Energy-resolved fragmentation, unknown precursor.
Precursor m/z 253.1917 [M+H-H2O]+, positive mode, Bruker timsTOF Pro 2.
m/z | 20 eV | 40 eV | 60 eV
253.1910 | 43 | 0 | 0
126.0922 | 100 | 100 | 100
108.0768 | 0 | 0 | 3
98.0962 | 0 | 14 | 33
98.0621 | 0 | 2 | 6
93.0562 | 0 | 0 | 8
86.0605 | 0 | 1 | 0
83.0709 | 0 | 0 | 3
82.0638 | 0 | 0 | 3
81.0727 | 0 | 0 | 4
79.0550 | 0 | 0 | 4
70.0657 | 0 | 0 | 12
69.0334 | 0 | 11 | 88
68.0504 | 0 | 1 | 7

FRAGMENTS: 126.0922 C7H12NO+, 98.0962 C6H12N+, 70.0657 C4H8N+, 69.0334 C4H5O+
FORMULA: C14H26N2O3
NAME: N-(1-hydroxy-4-methylpentan-2-yl)-2-(2-oxopyrrolidin-1-yl)butanamide
SMILES: CCC(C(=O)NC(CO)CC(C)C)N1CCCC1=O
